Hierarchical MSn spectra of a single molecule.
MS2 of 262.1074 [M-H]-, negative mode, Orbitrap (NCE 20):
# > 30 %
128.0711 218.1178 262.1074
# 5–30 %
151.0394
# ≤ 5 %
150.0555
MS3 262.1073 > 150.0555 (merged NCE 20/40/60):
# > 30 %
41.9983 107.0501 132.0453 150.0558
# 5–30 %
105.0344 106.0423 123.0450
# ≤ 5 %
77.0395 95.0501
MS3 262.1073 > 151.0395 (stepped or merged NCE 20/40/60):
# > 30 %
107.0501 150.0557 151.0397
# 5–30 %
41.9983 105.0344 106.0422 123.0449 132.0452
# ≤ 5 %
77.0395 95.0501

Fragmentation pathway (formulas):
C14H16NO4- -(C6H8O2)-> C8H8NO2-
Q: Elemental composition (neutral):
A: C14H17NO4
Q: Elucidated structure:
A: Cc1ccc(O)c(C(=O)N2CCC(C(=O)O)CC2)c1
